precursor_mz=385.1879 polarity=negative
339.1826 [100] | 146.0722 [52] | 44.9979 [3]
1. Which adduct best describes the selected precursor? [M+HCOO]-
2. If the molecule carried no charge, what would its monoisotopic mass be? 340.1899
3. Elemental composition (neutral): C19H24N4O2
4. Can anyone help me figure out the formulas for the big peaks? 339.1826 C19H23N4O2-, 146.0722 C8H8N3-
5. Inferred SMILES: C1COC2C1C(NC(=O)Nc1cc(C)c3nccn3c1)C21CCCC1
6. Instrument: Orbitrap ID-X
7. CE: NCE 20%
